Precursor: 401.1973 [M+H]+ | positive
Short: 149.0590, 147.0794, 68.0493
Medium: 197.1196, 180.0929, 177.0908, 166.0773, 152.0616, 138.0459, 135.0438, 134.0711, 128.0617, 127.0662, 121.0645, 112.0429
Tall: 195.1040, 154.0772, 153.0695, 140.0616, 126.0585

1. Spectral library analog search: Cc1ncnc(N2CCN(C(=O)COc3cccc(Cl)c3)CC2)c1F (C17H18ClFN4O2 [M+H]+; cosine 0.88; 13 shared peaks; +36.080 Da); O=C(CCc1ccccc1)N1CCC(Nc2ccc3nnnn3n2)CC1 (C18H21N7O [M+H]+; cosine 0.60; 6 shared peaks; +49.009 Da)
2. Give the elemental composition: C21H25FN4O3
3. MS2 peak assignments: 195.1040 C9H12FN4+; 154.0772 C7H9FN3+; 152.0616 C7H7FN3+; 140.0616 C6H7FN3+; 128.0617 C5H7FN3+
4. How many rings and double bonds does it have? 11
5. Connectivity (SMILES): C1(C)(C)Cc2cccc(OCC(=O)N3CCN(c4ncnc(C)c4F)CC3)c2O1
6. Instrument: Orbitrap ID-X
7. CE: NCE 60%
